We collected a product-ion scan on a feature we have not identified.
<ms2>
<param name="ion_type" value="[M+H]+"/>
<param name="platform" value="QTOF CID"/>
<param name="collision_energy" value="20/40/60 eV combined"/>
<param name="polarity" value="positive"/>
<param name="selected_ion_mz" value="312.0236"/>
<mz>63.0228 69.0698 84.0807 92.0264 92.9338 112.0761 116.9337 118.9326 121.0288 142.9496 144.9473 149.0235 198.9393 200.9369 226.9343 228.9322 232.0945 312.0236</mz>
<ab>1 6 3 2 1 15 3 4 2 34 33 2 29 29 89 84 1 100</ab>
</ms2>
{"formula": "C13H14BrNO3", "smiles": "O=C(c1cc(Br)c2c(c1)OCO2)N1CCCCC1"}
